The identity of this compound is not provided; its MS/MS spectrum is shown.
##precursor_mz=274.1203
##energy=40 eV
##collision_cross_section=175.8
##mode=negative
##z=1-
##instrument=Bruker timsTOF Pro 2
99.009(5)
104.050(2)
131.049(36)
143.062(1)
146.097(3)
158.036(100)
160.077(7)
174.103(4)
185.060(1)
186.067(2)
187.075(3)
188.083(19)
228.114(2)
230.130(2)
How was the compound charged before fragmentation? [M-H]-
Interpreted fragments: 188.083 C10H10N3O-; 174.103 C10H12N3-; 158.036 C8H4N3O-; 99.009 C4H3O3-
Proposed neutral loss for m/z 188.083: C4H6O2
Top-ranked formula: C14H17N3O3
Predicted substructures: carboxylic acid; amide; benzene ring; pyrazole
Annotation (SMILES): C(=O)(O)CCC(=O)Nc1ccc2cn(C(C)C)nc2c1
